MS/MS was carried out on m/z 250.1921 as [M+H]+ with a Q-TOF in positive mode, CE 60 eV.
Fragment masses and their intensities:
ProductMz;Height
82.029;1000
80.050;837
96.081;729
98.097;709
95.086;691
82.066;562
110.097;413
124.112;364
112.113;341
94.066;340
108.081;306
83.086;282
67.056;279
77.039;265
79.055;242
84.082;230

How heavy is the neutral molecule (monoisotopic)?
249.1841
For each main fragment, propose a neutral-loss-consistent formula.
124.112 C8H14N+; 110.097 C7H12N+; 98.097 C6H12N+; 96.081 C6H10N+; 95.086 C7H11+; 82.066 C5H8N+; 82.029 C4H4NO+; 80.050 C5H6N+
Deduce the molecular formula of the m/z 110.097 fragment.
C7H12N+
Neutral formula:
C14H23N3O
Moieties:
secondary amine; tertiary amine; piperidine; pyrrolidine
Enter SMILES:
C(C)c1nocc1CN1CCC2(CCCNC2)C1
